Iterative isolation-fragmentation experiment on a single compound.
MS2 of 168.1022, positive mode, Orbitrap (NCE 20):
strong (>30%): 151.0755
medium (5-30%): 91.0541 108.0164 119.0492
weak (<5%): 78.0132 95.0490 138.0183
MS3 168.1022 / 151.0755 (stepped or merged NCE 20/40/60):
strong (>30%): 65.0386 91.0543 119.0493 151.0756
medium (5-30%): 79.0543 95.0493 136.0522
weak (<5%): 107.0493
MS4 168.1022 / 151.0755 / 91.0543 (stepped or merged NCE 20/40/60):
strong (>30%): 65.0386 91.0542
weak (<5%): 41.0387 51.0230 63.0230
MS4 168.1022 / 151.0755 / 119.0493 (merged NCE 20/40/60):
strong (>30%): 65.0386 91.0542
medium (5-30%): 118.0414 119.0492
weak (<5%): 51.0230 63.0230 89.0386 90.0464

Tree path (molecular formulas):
C9H14NO2+, minus H3N gives C9H11O2+, minus C2H4O2 gives C7H7+
C9H14NO2+, minus H3N gives C9H11O2+, minus CH4O gives C8H7O+
{"adduct": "[M+H]+", "formula": "C9H13NO2", "class": "Methoxyphenols", "smiles": "O(C)c1cc(CCN)ccc1O", "name": "4-(2-Aminoethyl)-2-methoxyphenol"}
